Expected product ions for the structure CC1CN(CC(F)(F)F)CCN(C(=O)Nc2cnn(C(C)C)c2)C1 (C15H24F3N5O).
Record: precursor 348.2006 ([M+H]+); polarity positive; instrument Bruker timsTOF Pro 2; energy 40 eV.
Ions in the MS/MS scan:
197.1264:20[C8H16F3N2+] 181.0590:7[C6H8F3N2O+] 155.0794:7[C5H10F3N2+] 152.0823:30[C7H10N3O+] 140.0683:5[C5H9F3N+] 126.0531:6[C4H7F3N+] 110.0352:100[C4H4N3O+]
CCS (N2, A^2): 179.4
